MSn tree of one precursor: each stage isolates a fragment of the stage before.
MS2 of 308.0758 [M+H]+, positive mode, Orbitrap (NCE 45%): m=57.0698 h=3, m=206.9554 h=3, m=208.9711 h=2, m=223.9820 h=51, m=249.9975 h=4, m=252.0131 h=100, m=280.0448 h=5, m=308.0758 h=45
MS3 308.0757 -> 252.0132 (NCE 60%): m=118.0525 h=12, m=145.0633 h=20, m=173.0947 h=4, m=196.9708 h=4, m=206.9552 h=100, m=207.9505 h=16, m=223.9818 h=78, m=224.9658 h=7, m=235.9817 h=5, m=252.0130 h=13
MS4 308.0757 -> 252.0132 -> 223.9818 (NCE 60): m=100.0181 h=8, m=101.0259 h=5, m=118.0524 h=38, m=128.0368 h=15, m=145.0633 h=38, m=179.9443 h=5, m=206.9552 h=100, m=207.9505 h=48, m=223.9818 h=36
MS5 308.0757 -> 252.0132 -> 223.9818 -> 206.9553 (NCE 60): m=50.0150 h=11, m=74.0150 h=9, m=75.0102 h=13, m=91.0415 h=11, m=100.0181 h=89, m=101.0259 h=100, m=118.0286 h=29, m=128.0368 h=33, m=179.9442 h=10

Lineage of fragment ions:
C14H19BrN3+ -(C4H8)-> C10H11BrN3+ -(C2H4)-> C8H7BrN3+ -(H3N)-> C8H4BrN2+
{"formula": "C14H18BrN3", "smiles": "CCCCN(CC)c1ncnc2ccc(Br)cc12"}
